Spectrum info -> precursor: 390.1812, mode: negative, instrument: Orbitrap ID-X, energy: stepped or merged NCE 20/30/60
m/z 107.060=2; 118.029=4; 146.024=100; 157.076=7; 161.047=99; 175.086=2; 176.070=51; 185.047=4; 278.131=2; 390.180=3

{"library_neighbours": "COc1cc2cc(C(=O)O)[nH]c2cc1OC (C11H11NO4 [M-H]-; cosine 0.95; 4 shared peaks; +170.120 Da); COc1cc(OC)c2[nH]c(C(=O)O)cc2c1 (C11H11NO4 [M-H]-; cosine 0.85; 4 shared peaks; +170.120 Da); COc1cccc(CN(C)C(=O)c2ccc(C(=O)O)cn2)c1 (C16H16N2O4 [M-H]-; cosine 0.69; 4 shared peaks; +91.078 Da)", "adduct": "[M-H]-", "formula": "C23H25N3O3", "name": "N-[3-(3,4-dimethoxyphenyl)-4-ethyl-3H-1,5-benzodiazepin-2-yl]cyclopropanecarboxamide", "smiles": "CCC1=Nc2ccccc2N=C(NC(=O)C2CC2)C1c1ccc(OC)c(OC)c1"}
